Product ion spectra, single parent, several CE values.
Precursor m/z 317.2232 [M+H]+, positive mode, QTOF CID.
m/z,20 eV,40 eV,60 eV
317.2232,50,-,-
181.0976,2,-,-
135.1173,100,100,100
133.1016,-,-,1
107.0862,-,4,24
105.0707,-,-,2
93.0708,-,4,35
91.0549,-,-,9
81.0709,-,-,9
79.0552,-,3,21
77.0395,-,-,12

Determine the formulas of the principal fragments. 135.1173 C10H15+, 107.0862 C8H11+, 93.0708 C7H9+, 79.0552 C6H7+, 77.0395 C6H5+
Formula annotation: C19H28N2O2
Propose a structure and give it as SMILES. CC1OCCC1C(=O)N(CCC#N)C12CC3CC(CC(C3)C1)C2
Identified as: N-(adamantan-1-yl)-N-(2-cyanoethyl)-2-methyloxolane-3-carboxamide
